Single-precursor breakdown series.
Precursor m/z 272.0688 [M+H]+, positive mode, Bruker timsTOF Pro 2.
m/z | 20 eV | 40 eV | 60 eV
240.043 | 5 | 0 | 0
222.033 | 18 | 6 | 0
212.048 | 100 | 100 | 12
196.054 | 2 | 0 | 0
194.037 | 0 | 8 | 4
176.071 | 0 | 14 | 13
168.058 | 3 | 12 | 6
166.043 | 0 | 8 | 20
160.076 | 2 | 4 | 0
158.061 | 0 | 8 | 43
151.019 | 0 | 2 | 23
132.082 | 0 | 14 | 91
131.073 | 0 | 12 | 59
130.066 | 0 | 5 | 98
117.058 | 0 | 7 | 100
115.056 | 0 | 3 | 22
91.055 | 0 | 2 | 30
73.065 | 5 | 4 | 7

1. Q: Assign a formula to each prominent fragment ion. 222.033 C11H9ClNO2+; 212.048 C10H11ClNO2+; 176.071 C10H10NO2+; 168.058 C9H11ClN+; 166.043 C9H9ClN+; 158.061 C10H8NO+
2. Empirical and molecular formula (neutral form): C12H14ClNO4
3. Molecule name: 2-chloro-5-(2-methoxy-2-methylpropanamido)benzoic acid
4. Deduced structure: COC(C)(C)C(=O)Nc1ccc(Cl)c(C(=O)O)c1
